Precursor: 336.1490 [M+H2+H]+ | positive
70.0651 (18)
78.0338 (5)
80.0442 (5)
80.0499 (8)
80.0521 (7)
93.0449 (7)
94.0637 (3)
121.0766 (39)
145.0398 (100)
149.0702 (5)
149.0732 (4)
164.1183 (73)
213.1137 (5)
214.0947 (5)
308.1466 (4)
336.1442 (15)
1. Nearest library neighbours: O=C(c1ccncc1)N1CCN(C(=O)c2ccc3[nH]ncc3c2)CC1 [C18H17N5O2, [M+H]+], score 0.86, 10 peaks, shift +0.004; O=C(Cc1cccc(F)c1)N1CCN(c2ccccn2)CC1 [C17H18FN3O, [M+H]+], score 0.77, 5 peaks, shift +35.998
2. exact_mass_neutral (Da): 333.1259
3. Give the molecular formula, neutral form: C15H19N5O2S
4. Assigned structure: NC(=O)c1ccsc1NC(=O)CN1CCC(c2cn[nH]c2)CC1
5. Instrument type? Bruker timsTOF Pro 2
6. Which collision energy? 40 eV
7. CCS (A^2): 214.2
